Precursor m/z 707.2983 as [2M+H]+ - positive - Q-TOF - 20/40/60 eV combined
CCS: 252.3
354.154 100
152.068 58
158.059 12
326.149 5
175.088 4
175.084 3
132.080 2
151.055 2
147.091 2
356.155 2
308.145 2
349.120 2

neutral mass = 353.1463
formula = C16H18F3N5O
groups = amide; primary amine; benzene ring; piperidine; trifluoromethyl
smiles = n1nn(-c2cccc(C)c2)cc1C(=O)N1CC(N)CCC1C(F)(F)F
